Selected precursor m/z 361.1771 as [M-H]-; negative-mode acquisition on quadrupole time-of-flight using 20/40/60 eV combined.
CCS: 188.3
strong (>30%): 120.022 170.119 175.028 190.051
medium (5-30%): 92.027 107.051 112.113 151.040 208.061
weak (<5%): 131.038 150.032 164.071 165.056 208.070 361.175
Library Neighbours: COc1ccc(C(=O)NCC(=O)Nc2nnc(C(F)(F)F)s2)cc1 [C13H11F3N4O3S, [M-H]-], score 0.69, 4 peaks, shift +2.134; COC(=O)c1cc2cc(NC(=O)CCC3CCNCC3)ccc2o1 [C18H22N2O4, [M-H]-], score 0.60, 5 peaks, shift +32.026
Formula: C19H26N2O5
Fragments: 190.051 C10H8NO3-; 175.028 C9H5NO3-; 170.119 C9H16NO2-; 151.040 C8H7O3-; 120.022 C7H4O2-
Groups: ester, amide, methoxy, benzene ring
Smiles: COc1ccc(C(=O)NCC(=O)OCC(=O)NC2CCCCC2C)cc1
Name: [(2-methylcyclohexyl)carbamoyl]methyl 2-[(4-methoxyphenyl)formamido]acetate
